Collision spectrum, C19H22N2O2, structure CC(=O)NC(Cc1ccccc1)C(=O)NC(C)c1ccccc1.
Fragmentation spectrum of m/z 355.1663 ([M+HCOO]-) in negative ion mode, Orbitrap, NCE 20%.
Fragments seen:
-----
mz:309.1598 int:999
mz:250.1226 int:540
mz:44.9976 int:661
-----
